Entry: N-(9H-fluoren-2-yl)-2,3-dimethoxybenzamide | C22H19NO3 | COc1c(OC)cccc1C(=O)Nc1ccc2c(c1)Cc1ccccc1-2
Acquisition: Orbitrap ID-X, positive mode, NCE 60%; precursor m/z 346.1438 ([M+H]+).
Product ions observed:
# High (above 30% of base peak)
122.0362 [C7H6O2+], 165.0548 [C9H9O3+]
# Mid (5-30%)
95.0490 [C6H7O+], 121.0283 [C7H5O2+], 150.0312 [C8H6O3+]
# Low (below 5%)
79.0540 [C6H7+], 109.0283, 109.0647 [C7H9O+], 110.0600, 137.0234
